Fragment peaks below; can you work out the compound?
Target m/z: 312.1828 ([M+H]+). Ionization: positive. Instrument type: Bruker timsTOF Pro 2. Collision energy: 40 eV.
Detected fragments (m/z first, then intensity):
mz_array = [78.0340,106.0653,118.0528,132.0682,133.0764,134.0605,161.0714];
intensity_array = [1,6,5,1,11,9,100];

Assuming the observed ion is [M+H]+, M is 312.1828 - 1.0073 = 311.1755 Da.
There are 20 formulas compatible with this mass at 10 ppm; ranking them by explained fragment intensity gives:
C14H22FN5O2 -0.7 ppm, 100%
C15H26N3O2P -2.4 ppm, 100%
C17H21N5O +2.9 ppm, 100%
C14H25N5OS -7.9 ppm, 100%
C14H31ClNO2P -8.3 ppm, 88%
Result: C17H21N5O (+2.9 ppm, RDBE 10). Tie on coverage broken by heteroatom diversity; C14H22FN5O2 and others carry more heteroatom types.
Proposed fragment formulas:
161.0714 C9H9N2O+, loss of C8H13N3
133.0764 C8H9N2+, loss of C9H13N3O
118.0528 C7H6N2+, loss of C10H16N3O
106.0653 C7H8N+, loss of C10H14N4O
Product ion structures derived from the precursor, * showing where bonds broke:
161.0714 *C(=O)c1ccc(NC2CC2)nc1
133.0764 *c1ccc(NC2CC2)nc1
These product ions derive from O=C(c1ccc(NC2CC2)nc1)N1CCC(n2ccnc2)CC1, molecular formula C17H21N5O.
